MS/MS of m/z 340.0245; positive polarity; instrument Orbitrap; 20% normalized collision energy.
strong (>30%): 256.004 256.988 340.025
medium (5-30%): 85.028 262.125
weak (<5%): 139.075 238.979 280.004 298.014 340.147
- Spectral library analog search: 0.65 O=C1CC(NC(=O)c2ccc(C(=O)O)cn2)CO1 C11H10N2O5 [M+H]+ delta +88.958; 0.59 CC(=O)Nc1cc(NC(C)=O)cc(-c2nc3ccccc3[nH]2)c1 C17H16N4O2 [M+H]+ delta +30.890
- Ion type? [M+H]+
- Exact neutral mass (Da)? 339.0177
- What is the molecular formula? C14H11Cl2N3O3
- Label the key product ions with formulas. 280.004 C12H8Cl2N3O+, 256.004 C10H8Cl2N3O+, 85.028 C4H5O2+
- Structure, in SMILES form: O=C1CC(NC(=O)c2cn(-c3ccc(Cl)c(Cl)c3)cn2)CO1
